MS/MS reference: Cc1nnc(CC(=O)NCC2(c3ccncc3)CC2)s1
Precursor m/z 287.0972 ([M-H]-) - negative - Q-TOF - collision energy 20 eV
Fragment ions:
86.0069:25 113.0173:413 202.0983:81 214.0986:480 219.0597:206 287.0980:999
Collision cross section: 171.7
